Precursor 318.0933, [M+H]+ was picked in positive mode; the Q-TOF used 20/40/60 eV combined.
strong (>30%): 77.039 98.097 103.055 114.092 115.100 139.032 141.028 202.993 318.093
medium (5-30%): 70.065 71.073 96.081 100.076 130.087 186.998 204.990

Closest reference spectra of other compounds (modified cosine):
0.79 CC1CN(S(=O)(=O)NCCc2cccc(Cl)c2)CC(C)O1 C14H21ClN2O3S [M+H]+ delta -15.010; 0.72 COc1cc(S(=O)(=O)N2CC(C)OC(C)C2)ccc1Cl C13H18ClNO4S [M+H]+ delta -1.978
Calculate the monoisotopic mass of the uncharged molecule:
317.0852
Which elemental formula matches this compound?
C14H20ClNO3S
Exercise: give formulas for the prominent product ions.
139.032 C8H8Cl+; 115.100 C6H13NO+; 103.055 C8H7+; 98.097 C6H12N+; 77.039 C6H5+
Can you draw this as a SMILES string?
Cc1cc(S(=O)(=O)N2CC(C)OC(C)C2)c(C)cc1Cl
What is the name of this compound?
4-(4-chloro-2,5-dimethylbenzenesulfonyl)-2,6-dimethylmorpholine
